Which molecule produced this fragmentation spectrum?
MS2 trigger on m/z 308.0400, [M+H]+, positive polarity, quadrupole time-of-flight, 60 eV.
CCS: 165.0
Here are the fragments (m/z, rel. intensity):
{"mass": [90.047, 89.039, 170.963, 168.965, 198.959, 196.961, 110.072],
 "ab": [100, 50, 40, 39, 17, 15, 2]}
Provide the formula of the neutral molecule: C13H14BrN3O
Can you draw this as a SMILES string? Cc1ccc(C(=O)N(C)c2cnn(C)c2)c(Br)c1
